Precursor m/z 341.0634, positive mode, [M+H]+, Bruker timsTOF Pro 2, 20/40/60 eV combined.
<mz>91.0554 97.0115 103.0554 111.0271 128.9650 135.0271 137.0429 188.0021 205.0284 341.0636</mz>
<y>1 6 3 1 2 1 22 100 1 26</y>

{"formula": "C14H16N2O4S2", "groups": "amide, sulfonamide, furan, thiophene", "name": "5-methyl-4-{4-methyl-4H,5H,6H,7H-thieno[3,2-c]pyridine-5-carbonyl}furan-2-sulfonamide", "smiles": "Cc1oc(S(N)(=O)=O)cc1C(=O)N1CCc2sccc2C1C"}
